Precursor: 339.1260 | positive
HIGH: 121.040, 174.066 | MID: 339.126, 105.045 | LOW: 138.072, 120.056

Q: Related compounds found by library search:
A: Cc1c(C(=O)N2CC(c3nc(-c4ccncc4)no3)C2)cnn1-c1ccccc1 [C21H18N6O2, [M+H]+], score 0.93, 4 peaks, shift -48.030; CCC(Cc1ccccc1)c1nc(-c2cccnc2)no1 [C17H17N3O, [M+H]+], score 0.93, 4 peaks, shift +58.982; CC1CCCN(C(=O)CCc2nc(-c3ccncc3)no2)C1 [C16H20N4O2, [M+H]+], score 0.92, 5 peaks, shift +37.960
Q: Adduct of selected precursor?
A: [M+H]+
Q: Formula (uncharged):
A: C18H15FN4O2
Q: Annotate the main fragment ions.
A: 174.066 C9H8N3O+, 138.072 C8H9FN+
Q: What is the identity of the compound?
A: 5-(4-fluorophenyl)-1-methyl-4-[3-(pyridin-4-yl)-1,2,4-oxadiazol-5-yl]pyrrolidin-2-one
Q: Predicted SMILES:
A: CN1C(=O)CC(c2nc(-c3ccncc3)no2)C1c1ccc(F)cc1
Q: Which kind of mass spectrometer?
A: Bruker timsTOF Pro 2
Q: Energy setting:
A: 40 eV
Q: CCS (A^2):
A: 192.4
